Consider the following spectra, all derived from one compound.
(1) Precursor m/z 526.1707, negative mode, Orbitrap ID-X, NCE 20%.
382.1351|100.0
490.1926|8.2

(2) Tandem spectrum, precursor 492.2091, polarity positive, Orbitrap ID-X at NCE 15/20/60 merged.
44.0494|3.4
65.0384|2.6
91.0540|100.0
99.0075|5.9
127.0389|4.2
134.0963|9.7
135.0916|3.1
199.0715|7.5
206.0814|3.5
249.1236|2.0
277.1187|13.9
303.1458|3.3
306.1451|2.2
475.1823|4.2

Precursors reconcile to 491.2013 from 526.1707 as [M+Cl]-; 491.2018 from 492.2091 as [M+H]+.
1. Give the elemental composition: C22H29N5O8
2. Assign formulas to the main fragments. from the [M+Cl]- precursor, 490.1926 C22H28N5O8-; 382.1351 C15H20N5O7-
3. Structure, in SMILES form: CCOC(=O)C=CC(=O)N(CC(N)=O)NC(=O)C(C)NC(=O)C(C)NC(=O)OCc1ccccc1
